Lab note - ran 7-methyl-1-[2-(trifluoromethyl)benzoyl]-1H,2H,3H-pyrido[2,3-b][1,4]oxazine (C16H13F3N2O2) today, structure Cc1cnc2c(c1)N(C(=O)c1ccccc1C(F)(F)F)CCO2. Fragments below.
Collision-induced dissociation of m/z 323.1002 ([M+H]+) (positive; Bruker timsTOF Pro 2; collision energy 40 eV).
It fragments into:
strong (>30%): 173.022 [C8H4F3O+]
medium (5-30%): 145.027 [C7H4F3+]
weak (<5%): 109.053 [C6H7NO+] 123.068 [C7H9NO+] 150.079 [C8H10N2O+]
Collision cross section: 165.1
